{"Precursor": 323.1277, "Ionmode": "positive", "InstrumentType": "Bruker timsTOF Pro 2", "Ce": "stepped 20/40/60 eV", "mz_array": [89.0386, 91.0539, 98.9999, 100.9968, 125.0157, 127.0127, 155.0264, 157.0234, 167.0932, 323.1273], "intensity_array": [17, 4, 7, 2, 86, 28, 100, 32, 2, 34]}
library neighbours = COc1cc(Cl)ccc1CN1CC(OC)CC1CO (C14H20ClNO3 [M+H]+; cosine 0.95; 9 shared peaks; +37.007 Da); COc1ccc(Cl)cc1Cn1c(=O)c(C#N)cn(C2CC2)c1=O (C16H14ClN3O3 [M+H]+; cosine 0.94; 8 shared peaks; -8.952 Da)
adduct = [M+H]+
neutral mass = 322.1197
candidate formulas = C10H16F2N6O4 (+1.0 ppm), C15H19ClN4O2 (+2.4 ppm), C11H12F2N10 (-3.2 ppm), C9H21ClF2N4O4 (-4.7 ppm), C11H17F3N6S (+5.2 ppm); 58 CHNOPSFCl formulas within 10 ppm
formula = C15H19ClN4O2
smiles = COc1cc(Cl)ccc1CN1CC(OC)C(c2c[nH]nn2)C1
